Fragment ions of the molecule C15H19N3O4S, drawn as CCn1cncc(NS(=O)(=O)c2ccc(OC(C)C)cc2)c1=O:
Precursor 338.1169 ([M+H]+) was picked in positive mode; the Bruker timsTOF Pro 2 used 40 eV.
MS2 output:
S over 30%: 139.075
M 5 to 30%: 83.049 84.033 93.034 95.049 109.029 111.044 111.056 141.001 156.996
W up to 5%: 296.071
